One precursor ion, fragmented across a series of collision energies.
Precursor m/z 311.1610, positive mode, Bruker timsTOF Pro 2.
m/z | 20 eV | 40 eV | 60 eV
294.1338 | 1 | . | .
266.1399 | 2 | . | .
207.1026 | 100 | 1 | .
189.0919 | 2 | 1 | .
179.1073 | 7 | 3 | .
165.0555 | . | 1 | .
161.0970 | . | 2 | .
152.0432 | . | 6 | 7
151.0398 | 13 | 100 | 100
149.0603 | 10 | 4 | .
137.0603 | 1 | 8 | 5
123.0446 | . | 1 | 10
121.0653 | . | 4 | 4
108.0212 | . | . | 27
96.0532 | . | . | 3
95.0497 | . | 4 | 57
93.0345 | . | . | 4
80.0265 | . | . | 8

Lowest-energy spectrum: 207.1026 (C12H15O3+) on top. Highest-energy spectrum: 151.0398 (C8H7O3+) on top.
adduct	[M+H]+
formula	C15H22N2O5
smiles	COc1ccc(C(=O)NCC(O)C(N)=O)c(OCC(C)C)c1
